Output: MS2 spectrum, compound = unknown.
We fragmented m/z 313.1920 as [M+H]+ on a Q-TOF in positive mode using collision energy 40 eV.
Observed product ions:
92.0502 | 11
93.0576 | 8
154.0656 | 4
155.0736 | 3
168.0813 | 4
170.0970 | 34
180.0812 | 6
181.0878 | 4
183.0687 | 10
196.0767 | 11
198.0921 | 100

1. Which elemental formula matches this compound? C19H24N2O2
2. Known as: 5,5-dimethyl-N-({3-[(pyridin-2-yl)methoxy]phenyl}methyl)oxolan-3-amine
3. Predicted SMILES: c1cccc(COc2cccc(CNC3COC(C)(C)C3)c2)n1
